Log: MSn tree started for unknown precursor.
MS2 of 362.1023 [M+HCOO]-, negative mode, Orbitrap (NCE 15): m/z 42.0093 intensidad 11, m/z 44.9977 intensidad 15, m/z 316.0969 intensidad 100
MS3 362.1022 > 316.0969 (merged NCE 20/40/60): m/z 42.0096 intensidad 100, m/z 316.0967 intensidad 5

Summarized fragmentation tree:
C16H17ClN5O3- -(CH2O2)-> C15H15ClN5O-
{"formula": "C15H16ClN5O", "smiles": "CCCn1nnnc1NCc1ccc(-c2ccccc2Cl)o1", "name": "N-{[5-(2-chlorophenyl)furan-2-yl]methyl}-1-propyl-1H-tetrazol-5-amine"}
